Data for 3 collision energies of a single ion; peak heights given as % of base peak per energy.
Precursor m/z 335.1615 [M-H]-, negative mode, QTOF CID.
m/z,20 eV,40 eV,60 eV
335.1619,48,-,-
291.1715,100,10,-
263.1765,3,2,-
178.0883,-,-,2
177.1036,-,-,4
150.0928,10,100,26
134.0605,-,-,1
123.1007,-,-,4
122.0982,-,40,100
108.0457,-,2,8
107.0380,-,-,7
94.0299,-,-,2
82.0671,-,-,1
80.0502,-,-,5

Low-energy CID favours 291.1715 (C16H23N2O3-), whereas high-energy CID favours 122.0982 (C8H12N-).
Assign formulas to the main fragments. 291.1715 C16H23N2O3-, 150.0928 C9H12NO-, 122.0982 C8H12N-. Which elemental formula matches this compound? C17H24N2O5. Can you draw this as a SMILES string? CC(C)Cc1cc(C(=O)NC(C(=O)O)C2CCCOC2)cc(O)n1.
